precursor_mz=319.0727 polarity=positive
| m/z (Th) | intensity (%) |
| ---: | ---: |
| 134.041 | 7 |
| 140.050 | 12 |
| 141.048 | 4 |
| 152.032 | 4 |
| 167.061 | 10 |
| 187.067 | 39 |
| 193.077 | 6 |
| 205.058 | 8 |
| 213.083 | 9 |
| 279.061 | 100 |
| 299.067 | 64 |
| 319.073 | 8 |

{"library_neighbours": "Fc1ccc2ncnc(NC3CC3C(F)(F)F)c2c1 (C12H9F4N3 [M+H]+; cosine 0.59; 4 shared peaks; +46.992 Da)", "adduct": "[M+H]+", "candidate_formulas": "C13H13F3N2O2S (+1.4 ppm), C12H15ClF4O3 (+2.6 ppm), C12H24Cl2OS2 (+2.7 ppm), C13H8F2N6O2 (-7.1 ppm), C19H11FN2S (+8.6 ppm); 82 CHNOPSFCl formulas within 10 ppm", "formula": "C13H13F3N2O2S", "neutral_losses": "FH (hydrogen fluoride) to 299.067", "smiles": "N#Cc1ccc(C(F)(F)F)c(NCC2CCCS2(=O)=O)c1", "instrument": "Bruker timsTOF Pro 2", "collision_energy": "stepped 20/40/60 eV", "ccs": "167.1"}
